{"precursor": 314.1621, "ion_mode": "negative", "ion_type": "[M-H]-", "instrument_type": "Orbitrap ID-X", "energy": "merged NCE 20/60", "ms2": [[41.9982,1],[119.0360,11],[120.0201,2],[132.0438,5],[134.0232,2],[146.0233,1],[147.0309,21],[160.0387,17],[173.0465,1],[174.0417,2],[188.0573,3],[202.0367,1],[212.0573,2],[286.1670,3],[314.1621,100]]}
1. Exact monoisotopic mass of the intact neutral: 315.1695
2. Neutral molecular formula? C16H21N5O2
3. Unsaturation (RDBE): 9
4. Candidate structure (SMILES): CC(C)(C)C1CCN(C(=O)c2nc3cncnc3[nH]c2=O)CC1
